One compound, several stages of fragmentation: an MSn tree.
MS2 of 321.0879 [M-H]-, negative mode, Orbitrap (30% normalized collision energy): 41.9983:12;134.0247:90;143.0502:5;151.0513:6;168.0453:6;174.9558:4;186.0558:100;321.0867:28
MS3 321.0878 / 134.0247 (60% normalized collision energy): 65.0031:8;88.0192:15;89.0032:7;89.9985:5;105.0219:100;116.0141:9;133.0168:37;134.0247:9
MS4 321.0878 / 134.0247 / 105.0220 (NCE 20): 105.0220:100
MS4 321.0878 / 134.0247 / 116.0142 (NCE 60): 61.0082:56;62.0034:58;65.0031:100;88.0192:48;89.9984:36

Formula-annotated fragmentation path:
C18H13N2O4-, minus C11H9NO2 gives C7H4NO2-, minus CHO gives C6H3NO-
C18H13N2O4-, minus C11H9NO2 gives C7H4NO2-, minus H2O gives C7H2NO-
{"formula": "C18H14N2O4", "class": "Naphthalenes / Naphthalenecarboxylic acids and derivatives", "name": "Dynasore", "smiles": "O=C(NN=Cc1ccc(O)c(O)c1)c1cc2ccccc2cc1O"}
